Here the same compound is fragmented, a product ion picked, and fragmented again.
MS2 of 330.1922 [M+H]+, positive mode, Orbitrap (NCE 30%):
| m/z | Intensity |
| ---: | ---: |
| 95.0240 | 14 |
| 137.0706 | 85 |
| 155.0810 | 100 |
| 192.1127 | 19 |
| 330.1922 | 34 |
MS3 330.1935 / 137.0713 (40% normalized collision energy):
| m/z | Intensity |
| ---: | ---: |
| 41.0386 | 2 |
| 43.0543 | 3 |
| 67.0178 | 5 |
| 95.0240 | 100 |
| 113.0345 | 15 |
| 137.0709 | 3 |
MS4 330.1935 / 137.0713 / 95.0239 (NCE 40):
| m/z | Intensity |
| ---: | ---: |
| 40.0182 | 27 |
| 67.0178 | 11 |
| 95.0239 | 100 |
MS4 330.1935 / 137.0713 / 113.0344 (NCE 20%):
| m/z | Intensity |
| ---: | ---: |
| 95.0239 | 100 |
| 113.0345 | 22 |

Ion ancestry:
C17H24N5O2+, minus C10H15N3O gives C7H9N2O+, minus C3H6 gives C4H3N2O+
Formula	C17H23N5O2
Smiles	CC(C)n1ccc(C(=O)N(C)c2ccc(N3CCOCC3)nc2)n1
